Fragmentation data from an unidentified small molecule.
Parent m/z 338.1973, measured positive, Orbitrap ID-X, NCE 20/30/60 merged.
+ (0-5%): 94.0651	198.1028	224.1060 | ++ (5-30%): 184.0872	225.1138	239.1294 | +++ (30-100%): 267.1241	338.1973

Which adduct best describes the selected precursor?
[M+H]+
Uncharged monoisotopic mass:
337.1903
Elemental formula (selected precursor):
C19H24N5O+
List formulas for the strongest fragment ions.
267.1241 C15H15N4O+, 239.1294 C14H15N4+, 225.1138 C13H13N4+, 184.0872 C11H10N3+
Fragment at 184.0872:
C11H10N3+
List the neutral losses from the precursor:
C4H9N (pyrrolidine) to 267.1241
Formula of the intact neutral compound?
C19H23N5O
Q: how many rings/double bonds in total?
11
What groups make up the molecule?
lactam; tertiary amine; pyridine; pyrrolidine; pyrimidine
Suggested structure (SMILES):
Cc1nc(-c2cccnc2)nc2c1CCC(=O)N2CCN1CCCC1
Any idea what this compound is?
4-METHYL-2-(PYRIDIN-3-YL)-8-[2-(PYRROLIDIN-1-YL)ETHYL]-5H,6H,7H,8H-PYRIDO[2,3-D]PYRIMIDIN-7-ONE
